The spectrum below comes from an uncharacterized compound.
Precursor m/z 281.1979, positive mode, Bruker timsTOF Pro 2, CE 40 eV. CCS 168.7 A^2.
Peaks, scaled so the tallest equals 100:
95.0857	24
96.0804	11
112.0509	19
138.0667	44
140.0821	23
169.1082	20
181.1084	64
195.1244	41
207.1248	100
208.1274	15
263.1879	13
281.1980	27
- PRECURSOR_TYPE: [M+H]+
- what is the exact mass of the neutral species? 280.1899
- Precursor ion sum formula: C14H25N4O2+
- What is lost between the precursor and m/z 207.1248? C4H10O
- What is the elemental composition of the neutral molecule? C14H24N4O2
- Assigned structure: CC1(C)CCC(CN2CCCC(c3nc(=O)[nH][nH]3)C2)O1
